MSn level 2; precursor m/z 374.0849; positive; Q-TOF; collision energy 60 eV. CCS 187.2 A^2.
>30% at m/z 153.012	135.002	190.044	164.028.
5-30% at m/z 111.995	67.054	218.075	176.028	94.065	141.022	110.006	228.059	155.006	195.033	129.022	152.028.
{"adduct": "[M+H]+", "formula": "C17H16ClN5OS", "precursor_ion": "C17H17ClN5OS+", "fragments": "190.044 C9H8N3S+; 164.028 C7H6N3S+; 135.002 C6H3N2S+; 111.995 C5H3ClN+; 67.054 C5H7+", "groups": "amide, pyridine, piperidine, thiophene, pyrimidine, aryl chloride", "smiles": "O=C(Nc1ccc(Cl)cn1)C1CCCN(c2ncnc3sccc23)C1"}
